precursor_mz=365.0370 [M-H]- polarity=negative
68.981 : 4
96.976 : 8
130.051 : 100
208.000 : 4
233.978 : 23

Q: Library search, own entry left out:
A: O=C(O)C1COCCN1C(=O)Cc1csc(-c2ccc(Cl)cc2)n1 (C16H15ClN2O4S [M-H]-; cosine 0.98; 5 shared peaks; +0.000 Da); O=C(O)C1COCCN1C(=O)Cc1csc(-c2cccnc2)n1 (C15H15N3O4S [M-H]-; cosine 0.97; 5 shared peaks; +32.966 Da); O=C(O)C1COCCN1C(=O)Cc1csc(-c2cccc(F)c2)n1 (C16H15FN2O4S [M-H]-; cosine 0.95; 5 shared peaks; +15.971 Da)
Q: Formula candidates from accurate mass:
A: C16H15ClN2O4S (+0.5 ppm), C11H18ClF3N2O2S2 (-2.1 ppm), C12H14O13 (+2.3 ppm); 169 CHNOPSFCl formulas within 10 ppm
Q: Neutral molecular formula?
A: C16H15ClN2O4S
Q: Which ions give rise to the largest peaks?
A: 233.978 C11H5ClNOS-, 208.000 C10H7ClNS-, 130.051 C5H8NO3-, 68.981 C3HS-
Q: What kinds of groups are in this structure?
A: carboxylic acid, amide, benzene ring, morpholine, thiazole, aryl chloride
Q: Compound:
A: 4-{2-[2-(2-chlorophenyl)-1,3-thiazol-4-yl]acetyl}morpholine-3-carboxylic acid
Q: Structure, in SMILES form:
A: O=C(O)C1COCCN1C(=O)Cc1csc(-c2ccccc2Cl)n1
Q: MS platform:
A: Bruker timsTOF Pro 2
Q: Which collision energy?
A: 40 eV
Q: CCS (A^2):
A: 187.4
